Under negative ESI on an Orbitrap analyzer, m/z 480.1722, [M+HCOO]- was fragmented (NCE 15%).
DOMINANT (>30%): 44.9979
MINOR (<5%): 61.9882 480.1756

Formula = C20H26FN5O3S
Precursor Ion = C21H27FN5O5S-
Smiles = Cn1cnc(S(=O)(=O)N2CCC(C(=O)N3CCN(c4ccc(F)cc4)CC3)CC2)c1
Name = 1-(4-FLUOROPHENYL)-4-{1-[(1-METHYL-1H-IMIDAZOL-4-YL)SULFONYL]PIPERIDINE-4-CARBONYL}PIPERAZINE
